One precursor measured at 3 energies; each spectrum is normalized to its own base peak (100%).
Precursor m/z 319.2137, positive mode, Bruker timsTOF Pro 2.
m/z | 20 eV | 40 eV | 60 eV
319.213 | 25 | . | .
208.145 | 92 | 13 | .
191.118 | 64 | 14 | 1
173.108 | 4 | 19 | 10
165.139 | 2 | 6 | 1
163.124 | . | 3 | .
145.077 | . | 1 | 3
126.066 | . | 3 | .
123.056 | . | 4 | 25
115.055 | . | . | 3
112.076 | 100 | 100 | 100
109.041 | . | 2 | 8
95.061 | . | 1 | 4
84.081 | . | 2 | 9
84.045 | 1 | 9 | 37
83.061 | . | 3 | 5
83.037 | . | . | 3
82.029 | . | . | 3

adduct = [M+H]+
fragments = 208.145 C11H18N3O+, 191.118 C11H15N2O+, 173.108 C11H13N2+, 123.056 C6H7N2O+, 112.076 C6H10NO+, 84.045 C4H6NO+
formula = C17H26N4O2
smiles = CCN1CC(NC(=O)c2cn(C)nc2C2CCCCC2)CC1=O
